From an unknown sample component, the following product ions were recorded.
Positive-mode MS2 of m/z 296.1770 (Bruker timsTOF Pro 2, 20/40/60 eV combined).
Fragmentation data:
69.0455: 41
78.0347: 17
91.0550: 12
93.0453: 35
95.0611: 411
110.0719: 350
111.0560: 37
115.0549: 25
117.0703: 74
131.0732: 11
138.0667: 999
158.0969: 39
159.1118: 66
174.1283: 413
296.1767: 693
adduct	[M+H]+
neutral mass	295.1685
formula	C18H21N3O
smiles	C(C)(C)c1ccc2c(c1)C(NC(=O)c1ccnc(C)n1)CC2
name	2-methyl-N-[6-(propan-2-yl)-2,3-dihydro-1H-inden-1-yl]pyrimidine-4-carboxamide
